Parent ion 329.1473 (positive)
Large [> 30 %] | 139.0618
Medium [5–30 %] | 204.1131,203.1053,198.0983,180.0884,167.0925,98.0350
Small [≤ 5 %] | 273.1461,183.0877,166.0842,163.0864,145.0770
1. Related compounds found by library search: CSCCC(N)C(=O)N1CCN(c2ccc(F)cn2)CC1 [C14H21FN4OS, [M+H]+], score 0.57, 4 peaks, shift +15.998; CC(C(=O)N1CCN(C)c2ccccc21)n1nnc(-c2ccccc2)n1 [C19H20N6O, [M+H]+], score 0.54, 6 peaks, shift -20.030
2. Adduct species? [M+H]+
3. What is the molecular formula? C14H16N8O2
4. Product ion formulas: 183.0877 C7H11N4O2+; 167.0925 C7H11N4O+; 139.0618 C5H7N4O+; 98.0350 C3H4N3O+
5. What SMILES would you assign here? CC(C(=O)N(C)Cc1n[nH]c(=O)[nH]1)n1nnc(-c2ccccc2)n1
6. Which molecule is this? N-methyl-N-[(5-oxo-4,5-dihydro-1H-1,2,4-triazol-3-yl)methyl]-2-(5-phenyl-2H-1,2,3,4-tetrazol-2-yl)propanamide
7. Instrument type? Bruker timsTOF Pro 2
8. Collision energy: 20 eV
9. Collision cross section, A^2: 173.6
